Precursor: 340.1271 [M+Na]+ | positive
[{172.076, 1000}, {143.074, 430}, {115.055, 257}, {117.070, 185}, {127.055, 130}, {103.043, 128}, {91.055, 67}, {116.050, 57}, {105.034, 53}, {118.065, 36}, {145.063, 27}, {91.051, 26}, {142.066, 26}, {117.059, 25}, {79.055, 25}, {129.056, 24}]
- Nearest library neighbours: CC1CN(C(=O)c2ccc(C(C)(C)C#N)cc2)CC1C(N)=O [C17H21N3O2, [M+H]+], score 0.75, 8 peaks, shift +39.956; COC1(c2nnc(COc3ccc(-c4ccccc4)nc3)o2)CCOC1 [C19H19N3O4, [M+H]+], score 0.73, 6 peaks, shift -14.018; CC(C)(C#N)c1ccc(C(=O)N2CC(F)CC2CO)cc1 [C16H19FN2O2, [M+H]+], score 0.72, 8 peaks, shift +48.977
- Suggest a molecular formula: C16H19N3O4
- Indicative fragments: 105.034 = benzoyl
- What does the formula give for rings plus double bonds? 9
- Substructure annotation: ester; amide; imide; aniline nitrogen; urea; benzene ring
- Which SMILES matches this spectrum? C(=O)(COC(=O)c1ccc(N2CC=CC2)cc1)NC(=O)NCC
- Instrument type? Bruker timsTOF Pro 2
- Collision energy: 60 eV
- CCS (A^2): 189.0
